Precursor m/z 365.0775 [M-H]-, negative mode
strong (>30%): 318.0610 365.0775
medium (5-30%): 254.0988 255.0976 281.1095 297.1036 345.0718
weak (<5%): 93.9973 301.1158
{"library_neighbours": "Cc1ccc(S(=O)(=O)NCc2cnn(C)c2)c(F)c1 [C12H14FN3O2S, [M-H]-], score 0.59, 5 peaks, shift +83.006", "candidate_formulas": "C17H16F2N2O3S (-0.5 ppm), C12H20ClFN6S2 (-4.3 ppm), C9H15ClF4N6O3 (+4.8 ppm), C13H16F2N2O8 (-7.4 ppm), C9H21ClF2N6OS2 (-7.4 ppm); 154 CHNOPSFCl formulas within 10 ppm", "formula": "C17H16F2N2O3S", "precursor_ion": "C17H15F2N2O3S-", "smiles": "CNS(=O)(=O)c1cc(C(=O)N2CCCc3cc(F)ccc32)ccc1F", "instrument": "Bruker timsTOF Pro 2", "collision_energy": "20 eV", "ccs": "183.3"}
